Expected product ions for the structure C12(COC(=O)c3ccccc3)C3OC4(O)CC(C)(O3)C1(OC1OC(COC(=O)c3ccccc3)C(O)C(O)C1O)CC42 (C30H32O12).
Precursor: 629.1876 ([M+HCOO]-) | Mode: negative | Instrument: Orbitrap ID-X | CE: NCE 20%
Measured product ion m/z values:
peak_mz: 121.0291, 165.0552, 431.1331, 535.1588, 553.1695, 583.1799
int: 999, 57, 115, 38, 155, 22
ann: C7H5O2-, C9H9O3-, C22H23O9-, C29H27O10-, C29H29O11-, C30H31O12-
